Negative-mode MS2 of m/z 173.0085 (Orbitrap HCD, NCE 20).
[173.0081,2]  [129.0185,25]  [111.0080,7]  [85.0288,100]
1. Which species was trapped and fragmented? [M-H]-
2. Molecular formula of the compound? C6H6O6
3. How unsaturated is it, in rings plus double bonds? 4
4. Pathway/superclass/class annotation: Fatty acids > Fatty Acids and Conjugates > Dicarboxylic acids
5. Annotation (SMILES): O=C(O)C=C(CC(=O)O)C(=O)O
6. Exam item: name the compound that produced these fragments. cis-Aconitic acid
7. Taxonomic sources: Oryza sativa, Homo sapiens, Aconitum japonicum, among others
